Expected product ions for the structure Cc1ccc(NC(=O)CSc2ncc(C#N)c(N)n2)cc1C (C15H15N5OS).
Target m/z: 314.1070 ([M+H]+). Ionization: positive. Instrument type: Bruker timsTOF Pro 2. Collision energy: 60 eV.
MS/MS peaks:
(67.029,9), (71.991,73) C2H2NS+, (79.029,47) C4H3N2+, (92.025,7), (94.040,4) C4H4N3+,
(103.054,7) C8H7+, (106.040,100) C5H4N3+, (107.037,4), (107.072,17) C7H9N+, (108.090,5),
(115.052,5), (118.064,6) C8H8N+, (119.033,5) C5H3N4+, (134.094,4) C9H12N+, (135.994,7) C5H2N3S+,
(165.026,19)
